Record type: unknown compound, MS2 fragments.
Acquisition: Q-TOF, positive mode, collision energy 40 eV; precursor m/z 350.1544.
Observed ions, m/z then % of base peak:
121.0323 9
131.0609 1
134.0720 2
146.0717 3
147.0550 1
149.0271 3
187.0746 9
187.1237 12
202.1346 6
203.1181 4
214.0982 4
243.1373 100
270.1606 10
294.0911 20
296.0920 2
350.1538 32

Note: [M+H]+ assumed; M = 350.1544 - 1.0073 = 349.1471 Da.
Accurate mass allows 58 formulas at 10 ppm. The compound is C17H23N3O3S (+3.2 ppm, 8 rings plus double bonds).
Peak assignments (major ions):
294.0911 C13H16N3O3S+, loss of C4H8
270.1606 C16H20N3O+, loss of CH4O2S
214.0982 C12H12N3O+, loss of C5H12O2S
202.1346 C12H16N3+, loss of C5H8O3S
121.0323 C4H9O2S+, loss of C13H15N3O
Fragment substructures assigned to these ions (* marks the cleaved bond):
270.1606 *CCCc1nc(-c2ccc(N3CCCCC3)cc2)no1
121.0323 *CCCS(C)(=O)=O
The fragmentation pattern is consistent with CS(=O)(=O)CCCc1nc(-c2ccc(N3CCCCC3)cc2)no1, formula C17H23N3O3S.
